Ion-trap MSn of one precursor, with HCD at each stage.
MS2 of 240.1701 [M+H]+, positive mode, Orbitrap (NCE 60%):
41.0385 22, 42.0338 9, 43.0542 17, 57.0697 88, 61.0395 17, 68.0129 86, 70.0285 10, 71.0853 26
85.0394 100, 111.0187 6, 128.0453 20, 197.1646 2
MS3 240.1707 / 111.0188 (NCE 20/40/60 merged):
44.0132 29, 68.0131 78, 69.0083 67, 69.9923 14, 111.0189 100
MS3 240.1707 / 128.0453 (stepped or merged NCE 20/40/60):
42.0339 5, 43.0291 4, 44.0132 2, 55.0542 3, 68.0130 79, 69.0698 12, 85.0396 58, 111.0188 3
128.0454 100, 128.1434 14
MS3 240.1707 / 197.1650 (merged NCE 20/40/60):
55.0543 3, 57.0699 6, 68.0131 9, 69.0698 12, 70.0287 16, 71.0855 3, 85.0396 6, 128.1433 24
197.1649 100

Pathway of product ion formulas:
C12H22N3O2+, minus C8H19N gives C4H3N2O2+
C12H22N3O2+, minus C8H16 gives C4H6N3O2+
C12H22N3O2+, minus CHNO gives C11H21N2O+
{"formula": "C12H21N3O2", "class": "Pyrimidines and pyrimidine derivatives", "smiles": "CCCCCCCCNc1cc(=O)[nH]c(=O)[nH]1"}
